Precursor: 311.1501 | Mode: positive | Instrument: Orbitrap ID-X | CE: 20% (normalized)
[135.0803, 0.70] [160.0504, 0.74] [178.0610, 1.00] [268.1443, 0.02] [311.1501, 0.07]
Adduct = [M+H]+
Candidate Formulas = C9H19F5N4O2 (0.0 ppm), C17H18N4O2 (-0.5 ppm), C16H22O6 (+3.8 ppm), C14H19FN4O3 (-4.2 ppm), C10H15FN10O (+4.5 ppm); 18 CHNOPSFCl formulas within 5 ppm
Formula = C17H18N4O2
Fragments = 160.0504 C8H6N3O+, 135.0803 C9H11O+
Smiles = COc1cc(C)cc(CNC(=O)c2cnn3ccc(C)nc23)c1
